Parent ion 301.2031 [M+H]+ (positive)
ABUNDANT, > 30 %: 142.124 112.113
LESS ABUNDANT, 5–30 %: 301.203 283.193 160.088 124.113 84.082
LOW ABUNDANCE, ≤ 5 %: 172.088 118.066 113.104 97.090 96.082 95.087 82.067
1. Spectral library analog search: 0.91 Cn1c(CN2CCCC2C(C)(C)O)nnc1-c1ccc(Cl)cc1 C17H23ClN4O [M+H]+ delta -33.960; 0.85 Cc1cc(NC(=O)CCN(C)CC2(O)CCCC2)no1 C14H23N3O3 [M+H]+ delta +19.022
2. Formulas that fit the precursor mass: C9H26ClFN8 (+1.7 ppm), C17H24N4O (+2.7 ppm), C11H26F2N4O3 (-4.9 ppm), C16H28O5 (+7.2 ppm); 11 CHNOPSFCl formulas within 10 ppm
3. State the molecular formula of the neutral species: C17H24N4O
4. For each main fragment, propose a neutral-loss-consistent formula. 283.193 C17H23N4+, 172.088 C10H10N3+, 160.088 C9H10N3+, 142.124 C8H16NO+, 124.113 C8H14N+, 112.113 C7H14N+, 84.082 C5H10N+
5. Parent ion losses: H2O (water) to 283.193
6. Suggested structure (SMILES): Cn1c(CN2CCCC2C(C)(C)O)nnc1-c1ccccc1
7. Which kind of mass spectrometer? Bruker timsTOF Pro 2
8. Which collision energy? 20/40/60 eV combined
9. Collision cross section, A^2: 174.3
